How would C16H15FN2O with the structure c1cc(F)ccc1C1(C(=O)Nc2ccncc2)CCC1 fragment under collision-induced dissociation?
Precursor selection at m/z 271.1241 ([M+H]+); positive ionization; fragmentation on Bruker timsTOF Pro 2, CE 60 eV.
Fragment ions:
strong (>30%): 95.061 [C5H7N2+] 101.039 [C8H5+] 109.045 [C7H6F+] 121.045 [C8H6F+]
medium (5-30%): 75.023 [C6H3+] 78.034 [C5H4N+] 83.029 95.029 [C6H4F+] 96.045 [C5H6NO+] 128.062 [C10H8+] 129.045 [C8H5N2+] 133.045 [C9H6F+] 134.053 [C9H7F+]
weak (<5%): 74.015 [C6H2+] 127.055 [C10H7+] 149.077 [C10H10F+]
Ion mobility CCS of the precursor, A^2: 165.5
